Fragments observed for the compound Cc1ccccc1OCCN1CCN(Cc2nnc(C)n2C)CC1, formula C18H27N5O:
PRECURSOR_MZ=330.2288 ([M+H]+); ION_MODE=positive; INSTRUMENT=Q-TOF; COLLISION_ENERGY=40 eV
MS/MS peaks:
m/z=97.0769 | int=0.20; m/z=97.0896 | int=0.28; m/z=98.0852 | int=1.00; m/z=101.1084 | int=0.23; m/z=111.0930 | int=0.23; m/z=126.1161 | int=0.65; m/z=190.1232 | int=0.25; m/z=233.1663 | int=0.57
Ion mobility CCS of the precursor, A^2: 180.1
